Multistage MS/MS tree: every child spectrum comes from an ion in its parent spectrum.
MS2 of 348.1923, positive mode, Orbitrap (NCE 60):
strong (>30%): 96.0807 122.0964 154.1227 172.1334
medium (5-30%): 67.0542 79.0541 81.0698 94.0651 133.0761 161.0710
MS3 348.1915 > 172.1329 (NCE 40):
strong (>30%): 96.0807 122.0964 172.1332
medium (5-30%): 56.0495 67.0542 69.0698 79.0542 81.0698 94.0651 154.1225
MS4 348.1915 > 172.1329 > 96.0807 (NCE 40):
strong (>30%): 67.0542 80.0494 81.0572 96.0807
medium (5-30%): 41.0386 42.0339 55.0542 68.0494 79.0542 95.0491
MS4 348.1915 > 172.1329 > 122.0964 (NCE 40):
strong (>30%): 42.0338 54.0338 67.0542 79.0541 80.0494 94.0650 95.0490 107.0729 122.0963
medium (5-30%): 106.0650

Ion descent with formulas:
C18H26N3O4+ -(C9H8N2O2)-> C9H18NO2+ -(C3H8O2)-> C6H10N+
C18H26N3O4+ -(C9H8N2O2)-> C9H18NO2+ -(CH6O2)-> C8H12N+
How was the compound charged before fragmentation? [M+H]+
Anyone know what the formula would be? C18H25N3O4
SMILES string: COCC1(O)CCN(C(C)C(=O)N2CC(=O)Nc3ccccc32)CC1
